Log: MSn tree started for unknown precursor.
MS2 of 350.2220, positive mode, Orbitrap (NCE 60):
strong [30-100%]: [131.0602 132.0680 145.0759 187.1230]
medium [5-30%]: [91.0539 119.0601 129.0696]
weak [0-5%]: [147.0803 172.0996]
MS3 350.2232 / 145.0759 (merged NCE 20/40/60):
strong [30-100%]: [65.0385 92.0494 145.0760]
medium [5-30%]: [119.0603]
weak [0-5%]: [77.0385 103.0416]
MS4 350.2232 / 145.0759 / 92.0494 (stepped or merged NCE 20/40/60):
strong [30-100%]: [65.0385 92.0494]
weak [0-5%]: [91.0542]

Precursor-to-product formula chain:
C22H28N3O+, minus C13H19NO gives C9H9N2+, minus C3H3N gives C6H6N+
{"adduct": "[M+H]+", "formula": "C22H27N3O", "smiles": "CC(C)CC(NC(=O)CCCc1ccccc1)c1nc2ccccc2[nH]1"}
